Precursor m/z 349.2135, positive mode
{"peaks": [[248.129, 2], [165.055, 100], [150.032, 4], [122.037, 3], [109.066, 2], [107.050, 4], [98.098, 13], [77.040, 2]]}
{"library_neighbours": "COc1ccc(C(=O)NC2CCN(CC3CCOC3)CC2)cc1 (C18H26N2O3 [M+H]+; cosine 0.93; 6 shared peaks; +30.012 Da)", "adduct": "[M+H]+", "formula": "C19H28N2O4", "smiles": "COc1ccc(OC)c(C(=O)NC2CCN(CC3CCOC3)CC2)c1", "instrument": "Bruker timsTOF Pro 2", "collision_energy": "40 eV", "ccs": "187.5"}
